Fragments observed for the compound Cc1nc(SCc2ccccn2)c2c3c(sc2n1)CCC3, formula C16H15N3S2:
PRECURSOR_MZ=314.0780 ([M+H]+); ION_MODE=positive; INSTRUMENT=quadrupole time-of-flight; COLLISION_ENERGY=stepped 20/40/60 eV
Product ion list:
MEDIUM (5–30 %):
222.0279 [C10H10N2S2+] 207.0054 [C9H7N2S2+] 92.0495 [C6H6N+] 93.0572 [C6H7N+] 201.0487 202.0559 203.0632 189.0487 [C10H9N2S+] 223.0238 253.0662 162.0383
STRONG (> 30 %):
314.0786 [C16H16N3S2+] 281.0983 221.0208 [C10H9N2S2+] 280.0904
